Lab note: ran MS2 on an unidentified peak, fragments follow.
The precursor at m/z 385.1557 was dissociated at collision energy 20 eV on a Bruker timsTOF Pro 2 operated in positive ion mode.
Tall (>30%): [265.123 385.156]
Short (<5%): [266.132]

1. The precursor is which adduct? [M+K]+
2. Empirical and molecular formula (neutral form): C17H23FN6O
3. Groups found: tertiary amine; urea; pyridine; pyrrolidine; imidazole
4. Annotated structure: CN(CC1CC(F)CN1Cc1nccn1C)C(=O)Nc1cccnc1
